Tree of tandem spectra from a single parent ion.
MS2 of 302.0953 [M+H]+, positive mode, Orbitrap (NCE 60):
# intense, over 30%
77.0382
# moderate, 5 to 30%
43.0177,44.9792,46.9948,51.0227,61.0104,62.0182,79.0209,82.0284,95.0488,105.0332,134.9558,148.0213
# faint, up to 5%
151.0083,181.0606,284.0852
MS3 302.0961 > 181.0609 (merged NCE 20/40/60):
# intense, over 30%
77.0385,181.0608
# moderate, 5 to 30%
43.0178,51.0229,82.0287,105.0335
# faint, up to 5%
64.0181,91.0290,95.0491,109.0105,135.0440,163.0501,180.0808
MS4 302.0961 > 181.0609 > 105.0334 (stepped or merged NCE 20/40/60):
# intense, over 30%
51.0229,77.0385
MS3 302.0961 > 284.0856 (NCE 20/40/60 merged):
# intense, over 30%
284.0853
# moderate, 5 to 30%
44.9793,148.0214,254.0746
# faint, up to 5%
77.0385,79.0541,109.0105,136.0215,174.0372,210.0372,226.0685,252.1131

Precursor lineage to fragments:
C15H16N3O2S+ -(H2O)-> C15H14N3OS+
State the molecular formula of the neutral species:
C15H15N3O2S
Resolved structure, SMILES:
CSc1ccccc1NC(=O)c1cc2c(nn1)CCOC2
